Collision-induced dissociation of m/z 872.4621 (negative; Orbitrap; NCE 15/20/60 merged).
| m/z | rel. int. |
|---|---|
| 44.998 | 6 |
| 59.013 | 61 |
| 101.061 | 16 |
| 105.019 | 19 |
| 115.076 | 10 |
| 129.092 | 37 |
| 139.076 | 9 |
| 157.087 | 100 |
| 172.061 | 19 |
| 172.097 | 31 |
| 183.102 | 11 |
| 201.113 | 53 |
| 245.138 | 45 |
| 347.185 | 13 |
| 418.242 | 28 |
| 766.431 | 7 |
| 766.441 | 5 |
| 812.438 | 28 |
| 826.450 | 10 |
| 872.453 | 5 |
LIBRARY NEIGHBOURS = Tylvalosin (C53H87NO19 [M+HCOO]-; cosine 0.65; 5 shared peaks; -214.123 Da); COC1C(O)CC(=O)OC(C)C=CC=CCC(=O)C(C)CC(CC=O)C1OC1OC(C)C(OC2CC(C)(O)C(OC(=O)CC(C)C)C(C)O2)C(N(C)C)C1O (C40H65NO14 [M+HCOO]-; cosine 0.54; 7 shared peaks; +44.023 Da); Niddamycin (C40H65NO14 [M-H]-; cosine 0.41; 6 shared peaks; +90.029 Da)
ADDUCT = [M+HCOO]-
FORMULA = C42H69NO15
FRAGMENTS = 418.242 C20H36NO8-, 245.138 C12H21O5-, 201.113 C10H17O4-, 172.097 C8H14NO3-, 157.087 C8H13O3-, 129.092 C7H13O2-, 101.061 C5H9O2-, 59.013 C2H3O2-
DIAGNOSTIC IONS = 59.013 = acetate or sugar cross-ring ion
CLASS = Organooxygen compounds / Carbohydrates and carbohydrate conjugates
SMILES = COC1C(OC(C)=O)CC(=O)OC(C)CC=CC=CC(O)C(C)CC(CC=O)C1OC1OC(C)C(OC2CC(C)(O)C(OC(=O)CC(C)C)C(C)O2)C(N(C)C)C1O
NAME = josamycin
